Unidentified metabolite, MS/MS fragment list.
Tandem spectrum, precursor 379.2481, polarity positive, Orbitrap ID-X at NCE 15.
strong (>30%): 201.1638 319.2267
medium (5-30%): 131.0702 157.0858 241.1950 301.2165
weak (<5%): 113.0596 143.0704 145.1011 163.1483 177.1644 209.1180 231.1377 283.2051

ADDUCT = [M+H]+
PRECURSOR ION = C22H35O5+
FRAGMENTS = 319.2267 C20H31O3+; 301.2165 C20H29O2+; 241.1950 C18H25+; 201.1638 C15H21+; 131.0702 C6H11O3+
FORMULA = C22H34O5
CLASS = Lipids and lipid-like molecules > Prenol lipids > Diterpenoids
GROUPS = carboxylic acid; ester
NAME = 17-Acetoxygrindelic acid
SMILES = C(C)(=O)OCC1=CCC2C(C)(C)CCCC2(C)C12CCC(C)(CC(=O)O)O2
MAIN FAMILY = Asteraceae
